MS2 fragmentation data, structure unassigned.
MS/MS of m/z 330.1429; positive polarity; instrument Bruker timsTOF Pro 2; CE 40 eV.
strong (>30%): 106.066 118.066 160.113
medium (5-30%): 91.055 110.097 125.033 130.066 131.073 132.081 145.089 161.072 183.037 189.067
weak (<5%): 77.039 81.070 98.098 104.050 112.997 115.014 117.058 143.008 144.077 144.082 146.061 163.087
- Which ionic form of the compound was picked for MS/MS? [M+H]+
- Neutral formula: C15H18F3N3O2
- Which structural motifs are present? amide; aniline nitrogen; urea; benzene ring; trifluoromethyl
- Compound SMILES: O=C(CN(CC1CC1)c1ccccc1)NC(=O)NCC(F)(F)F
- Substance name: 1-{2-[(cyclopropylmethyl)(phenyl)amino]acetyl}-3-(2,2,2-trifluoroethyl)urea
